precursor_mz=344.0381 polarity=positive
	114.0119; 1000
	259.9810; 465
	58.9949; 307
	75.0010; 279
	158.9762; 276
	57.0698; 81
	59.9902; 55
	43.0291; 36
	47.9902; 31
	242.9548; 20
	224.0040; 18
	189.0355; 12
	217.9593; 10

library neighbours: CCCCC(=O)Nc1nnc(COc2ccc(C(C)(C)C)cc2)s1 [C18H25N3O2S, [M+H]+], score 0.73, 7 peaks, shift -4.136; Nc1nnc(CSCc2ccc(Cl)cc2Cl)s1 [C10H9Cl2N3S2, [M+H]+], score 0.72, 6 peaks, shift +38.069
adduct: [M+H]+
candidate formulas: C12H17Cl2FNO3P (+0.3 ppm), C13H15ClN3O2PS (-0.8 ppm), C14H15Cl2N3OS (-1.4 ppm), C12H10F5NO3S (+1.9 ppm), C9H15Cl2F4N3S (+2.4 ppm); 54 CHNOPSFCl formulas within 5 ppm
formula: C14H15Cl2N3OS
smiles: CCCCC(=O)Nc1nnc(Cc2ccc(Cl)cc2Cl)s1
instrument: Orbitrap ID-X
collision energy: 60% (normalized)
